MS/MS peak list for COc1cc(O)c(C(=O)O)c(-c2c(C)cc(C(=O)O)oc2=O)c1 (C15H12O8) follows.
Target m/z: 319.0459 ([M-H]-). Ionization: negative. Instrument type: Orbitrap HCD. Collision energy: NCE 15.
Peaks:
{"data": {"247.0601": 1.000,"231.0656": 0.257,"275.0551": 0.100,"319.0443": 0.041}}
